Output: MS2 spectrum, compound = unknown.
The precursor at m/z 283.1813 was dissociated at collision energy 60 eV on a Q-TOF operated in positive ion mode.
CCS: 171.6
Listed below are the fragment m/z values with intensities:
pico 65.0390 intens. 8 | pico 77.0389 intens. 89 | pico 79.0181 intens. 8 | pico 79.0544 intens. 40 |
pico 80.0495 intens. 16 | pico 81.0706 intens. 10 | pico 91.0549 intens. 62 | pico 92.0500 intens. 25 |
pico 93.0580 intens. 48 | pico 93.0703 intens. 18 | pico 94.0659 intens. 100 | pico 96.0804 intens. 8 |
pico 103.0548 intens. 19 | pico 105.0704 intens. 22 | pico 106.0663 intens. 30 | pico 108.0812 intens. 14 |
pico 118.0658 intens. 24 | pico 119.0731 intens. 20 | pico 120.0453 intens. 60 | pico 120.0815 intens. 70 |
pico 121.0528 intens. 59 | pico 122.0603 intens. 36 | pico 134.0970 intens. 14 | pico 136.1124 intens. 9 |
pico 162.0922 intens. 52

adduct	[M+H]+
precursor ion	C18H23N2O+
formula	C18H22N2O
smiles	Cc1ccc(NC(=O)c2cc(C)n(C3CC3)c2C)c(C)c1
